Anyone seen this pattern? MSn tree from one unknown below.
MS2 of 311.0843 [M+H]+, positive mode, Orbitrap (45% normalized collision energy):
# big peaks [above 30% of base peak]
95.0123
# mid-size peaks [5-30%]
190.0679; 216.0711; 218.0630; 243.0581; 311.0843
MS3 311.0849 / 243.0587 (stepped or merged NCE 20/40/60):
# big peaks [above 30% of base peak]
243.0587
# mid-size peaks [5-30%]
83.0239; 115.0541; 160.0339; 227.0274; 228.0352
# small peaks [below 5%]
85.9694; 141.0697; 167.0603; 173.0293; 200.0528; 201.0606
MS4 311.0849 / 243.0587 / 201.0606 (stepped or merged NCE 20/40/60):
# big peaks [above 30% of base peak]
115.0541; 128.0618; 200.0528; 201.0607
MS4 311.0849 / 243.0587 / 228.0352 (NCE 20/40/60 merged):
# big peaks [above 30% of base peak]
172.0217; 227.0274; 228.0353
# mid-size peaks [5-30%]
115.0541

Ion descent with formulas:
C17H15N2O2S+, minus C4H4O gives C13H11N2OS+, minus CNO gives C12H11NS+
C17H15N2O2S+, minus C4H4O gives C13H11N2OS+, minus CH3 gives C12H8N2OS+
Top-ranked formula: C17H14N2O2S. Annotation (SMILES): Cn1c2c(sc1=NC(=O)c1ccco1)CCc1ccccc1-2.
